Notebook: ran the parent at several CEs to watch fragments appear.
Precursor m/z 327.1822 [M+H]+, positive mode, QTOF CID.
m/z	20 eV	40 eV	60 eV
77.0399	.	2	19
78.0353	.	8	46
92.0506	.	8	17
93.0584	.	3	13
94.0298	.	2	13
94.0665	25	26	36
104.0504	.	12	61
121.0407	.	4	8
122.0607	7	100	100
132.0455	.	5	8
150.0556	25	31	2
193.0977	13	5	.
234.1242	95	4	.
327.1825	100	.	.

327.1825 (C18H23N4O2+) is most intense at low collision energy but is overtaken by 122.0607 (C7H8NO+) at high collision energy.
{"fragments": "234.1242 C12H16N3O2+, 193.0977 C10H13N2O2+, 150.0556 C8H8NO2+, 122.0607 C7H8NO+, 104.0504 C7H6N+, 94.0665 C6H8N+, 94.0298 C5H4NO+, 93.0584 C6H7N+", "formula": "C18H22N4O2", "smiles": "CCOc1cccnc1C(=O)N1CCN(Cc2cccnc2)CC1", "name": "1-(3-ethoxypyridine-2-carbonyl)-4-[(pyridin-3-yl)methyl]piperazine"}
